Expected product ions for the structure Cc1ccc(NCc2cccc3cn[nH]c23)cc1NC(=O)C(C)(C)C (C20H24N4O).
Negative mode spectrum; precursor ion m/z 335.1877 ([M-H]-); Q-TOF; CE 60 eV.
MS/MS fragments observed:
m/z          intensité    attribution
205.1349     100          C12H17N2O-
130.0541     61           C8H6N2-
147.0559     38           C8H7N2O-
117.0463     14           C7H5N2-
173.0705     13
142.0417     10
121.0781     7            C7H9N2-
149.0700     6
Collision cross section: 197.4
